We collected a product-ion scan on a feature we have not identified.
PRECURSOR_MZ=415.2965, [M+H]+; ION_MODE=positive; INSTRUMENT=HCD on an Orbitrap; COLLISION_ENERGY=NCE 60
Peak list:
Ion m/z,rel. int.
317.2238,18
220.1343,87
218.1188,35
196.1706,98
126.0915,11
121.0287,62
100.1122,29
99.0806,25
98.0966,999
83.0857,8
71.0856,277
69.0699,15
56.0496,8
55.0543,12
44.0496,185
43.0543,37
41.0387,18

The [M+H]+ assignment implies a neutral mass of 415.2965 - 1.0073 = 414.2892 Da.
Within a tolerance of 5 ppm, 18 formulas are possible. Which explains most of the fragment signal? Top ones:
C22H39FN2O4 -0.4 ppm, 89%
C18H38N8OS +0.7 ppm, 96%
C25H38N2O3 +2.4 ppm, 99%
C20H39ClN6O +4.4 ppm, 96%
C19H39N6O2P +4.9 ppm, 97%
Record: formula C25H38N2O3; mass accuracy +2.4 ppm; RDBE 8; chosen by fragment support.
Peak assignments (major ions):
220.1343 C13H18NO2+, loss of C12H21NO
196.1706 C12H22NO+, loss of C13H17NO2
121.0287 C7H5O2+, loss of C18H34N2O
98.0966 C6H12N+, loss of C19H27NO3
71.0856 C5H11+, loss of C20H28N2O3
44.0496 C2H6N+, loss of C23H33NO3
43.0543 C3H7+, loss of C22H32N2O3
Bond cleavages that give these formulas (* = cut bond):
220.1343 *Oc1ccc(C(=O)N2CCC(C)CC2)cc1
196.1706 *CC1CCCN(C(=O)C(CC)CC)C1
121.0287 *Oc1ccc(C(*)=O)cc1
98.0966 *N1CCC(C)CC1
Name: 2-ETHYL-1-(3-{[4-(4-METHYLPIPERIDINE-1-CARBONYL)PHENOXY]METHYL}PIPERIDIN-1-YL)BUTAN-1-ONE; Formula: C25H38N2O3; SMILES: C(=O)(c1ccc(OCC2CCCN(C(=O)C(CC)CC)C2)cc1)N1CCC(C)CC1
